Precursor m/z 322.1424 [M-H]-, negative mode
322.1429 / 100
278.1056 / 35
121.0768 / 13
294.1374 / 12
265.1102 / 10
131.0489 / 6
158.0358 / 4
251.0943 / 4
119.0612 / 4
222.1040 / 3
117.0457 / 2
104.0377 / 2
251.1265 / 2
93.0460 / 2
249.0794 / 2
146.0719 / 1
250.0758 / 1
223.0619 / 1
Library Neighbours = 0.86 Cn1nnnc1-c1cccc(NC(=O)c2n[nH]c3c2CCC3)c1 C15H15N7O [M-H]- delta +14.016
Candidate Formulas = C16H17N7O (+0.7 ppm), C10H22ClF4N5 (-1.0 ppm), C14H27FNO2PS (+3.9 ppm), C10H19F2N7O3 (-6.4 ppm), C12H23ClFN5O2 (-8.5 ppm); 34 CHNOPSFCl formulas within 10 ppm
Formula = C16H17N7O
Fragments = 222.1040 C14H12N3-; 121.0768 C7H9N2-; 119.0612 C7H7N2-
Smiles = Cn1nnnc1-c1cccc(NC(=O)c2[nH]nc3c2CCCC3)c1
Name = N-[3-(1-methyl-1H-1,2,3,4-tetrazol-5-yl)phenyl]-4,5,6,7-tetrahydro-2H-indazole-3-carboxamide
Instrument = Bruker timsTOF Pro 2
Collision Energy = 20/40/60 eV combined
Ccs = 181.4
